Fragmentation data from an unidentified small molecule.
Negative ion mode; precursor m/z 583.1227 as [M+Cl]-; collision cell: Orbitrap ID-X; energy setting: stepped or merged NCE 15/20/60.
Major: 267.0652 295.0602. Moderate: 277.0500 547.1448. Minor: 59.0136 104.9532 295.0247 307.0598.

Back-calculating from [M+Cl]-, 583.1227 - 34.9694 yields a neutral mass of 548.1533 Da.
The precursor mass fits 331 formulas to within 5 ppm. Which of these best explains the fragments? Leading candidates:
C21H25N8O8P 0.0 ppm, 98%
C26H19F3N8O3 +0.1 ppm, 98%
C28H22F6N2O3 -0.3 ppm, 98%
C26H28O13 +0.6 ppm, 98%
Candidate C26H28O13 preferred (+0.6 ppm, RDBE 13); candidates such as C21H25N8O8P achieve the same coverage only with more heteroatom kinds.
Main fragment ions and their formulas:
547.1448 C26H27O13-, loss of hydrogen chloride (ClH)
295.0602 C17H11O5-, loss of C9H17ClO8
277.0500 C17H9O4-, loss of C9H19ClO9
Cleavage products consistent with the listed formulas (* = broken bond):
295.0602 *C(O)C(*)c1c(O)ccc2c(=O)c(-c3ccc(O)cc3)coc12
NP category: Shikimates and Phenylpropanoids; Isoflavonoids; Isoflavones
Known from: Pueraria montana
What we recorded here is Puerarin 6''-O-xyloside, with formula C26H28O13 and SMILES O=c1c(-c2ccc(O)cc2)coc2c(C3OC(COC4OCC(O)C(O)C4O)C(O)C(O)C3O)c(O)ccc12.
